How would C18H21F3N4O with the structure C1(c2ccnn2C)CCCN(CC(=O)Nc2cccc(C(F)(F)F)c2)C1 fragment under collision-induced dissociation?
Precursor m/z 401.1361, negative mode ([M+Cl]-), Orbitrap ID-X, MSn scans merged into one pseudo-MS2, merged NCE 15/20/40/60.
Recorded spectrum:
Abundant, 30-100%: 365.1594 [C18H20F3N4O-],160.0377 [C7H5F3N-],217.0592 [C9H8F3N2O-]
Less abundant, 5-30%: 401.1364,229.0591 [C10H8F3N2O-],120.0255 [C7H3FN-],135.0928 [C8H11N2-],200.0327 [C9H5F3NO-]
Low abundance, 0-5%: 100.0193 [C7H2N-]
